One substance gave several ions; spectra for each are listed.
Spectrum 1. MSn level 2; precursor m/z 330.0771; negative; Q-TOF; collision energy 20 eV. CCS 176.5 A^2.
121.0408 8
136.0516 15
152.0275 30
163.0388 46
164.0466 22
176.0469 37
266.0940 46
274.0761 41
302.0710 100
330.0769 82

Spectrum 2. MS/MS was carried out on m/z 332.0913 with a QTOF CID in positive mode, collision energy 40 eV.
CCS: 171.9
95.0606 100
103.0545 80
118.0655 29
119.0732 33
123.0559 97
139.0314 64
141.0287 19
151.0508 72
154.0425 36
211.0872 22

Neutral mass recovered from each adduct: 331.0844 from 330.0771 as [M-H]-; 331.0840 from 332.0913 as [M+H]+.
Which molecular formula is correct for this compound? C15H14ClN5O2
Give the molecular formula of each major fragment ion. from the [M+H]+ precursor, 154.0425 C8H9ClN+, 139.0314 C8H8Cl+, 119.0732 C8H9N+, 118.0655 C8H8N+, 103.0545 C8H7+
Structure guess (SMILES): Cc1cn2nnc(C(=O)NCCc3ccccc3Cl)c2c(=O)[nH]1
